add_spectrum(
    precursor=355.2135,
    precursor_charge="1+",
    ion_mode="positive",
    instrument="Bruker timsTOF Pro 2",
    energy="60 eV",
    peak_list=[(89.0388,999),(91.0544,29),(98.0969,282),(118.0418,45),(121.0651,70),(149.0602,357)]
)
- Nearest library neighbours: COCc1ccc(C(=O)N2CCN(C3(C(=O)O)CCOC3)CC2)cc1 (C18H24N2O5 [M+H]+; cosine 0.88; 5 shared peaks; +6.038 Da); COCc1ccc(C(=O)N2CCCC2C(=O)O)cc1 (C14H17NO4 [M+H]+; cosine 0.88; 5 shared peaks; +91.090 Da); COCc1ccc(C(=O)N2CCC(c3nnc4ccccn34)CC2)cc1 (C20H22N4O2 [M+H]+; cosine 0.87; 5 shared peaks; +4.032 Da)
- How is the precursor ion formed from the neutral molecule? [M+H]+
- If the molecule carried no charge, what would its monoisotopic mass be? 354.2056
- Which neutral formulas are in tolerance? C20H26N4O2 (+1.8 ppm), C16H31FO7 (+2.4 ppm), C10H24F2N10O2 (+3.0 ppm), C19H30O6 (+5.6 ppm), C10H30N10S2 (-9.6 ppm); 41 CHNOPSFCl formulas within 10 ppm
- Which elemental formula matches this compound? C20H26N4O2
- MS2 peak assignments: 149.0602 C9H9O2+, 121.0651 C8H9O+, 118.0418 C6H4N3+, 98.0969 C6H12N+, 89.0388 C7H5+
- Is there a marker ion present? 91.0544 = benzyl/tropylium
- What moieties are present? amide, methoxy, secondary amine, benzene ring, pyrimidine
- Suggested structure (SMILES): COCc1ccc(C(=O)N(Cc2cncnc2)C2CCCNCC2)cc1
